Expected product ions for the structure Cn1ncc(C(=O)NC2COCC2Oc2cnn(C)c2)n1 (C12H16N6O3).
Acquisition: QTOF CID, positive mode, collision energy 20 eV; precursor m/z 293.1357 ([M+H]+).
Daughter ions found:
DOMINANT [over 30%]: [110.0352; 167.0821; 293.1367]
INTERMEDIATE [5 to 30%]: [111.0555; 139.0870; 149.0716; 249.1102; 275.1263]
Ion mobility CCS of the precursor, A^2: 168.4
